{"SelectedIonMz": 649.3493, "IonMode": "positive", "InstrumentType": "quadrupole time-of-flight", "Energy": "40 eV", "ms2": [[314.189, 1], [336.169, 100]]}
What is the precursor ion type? [2M+Na]+. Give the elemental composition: C18H23N3O2.
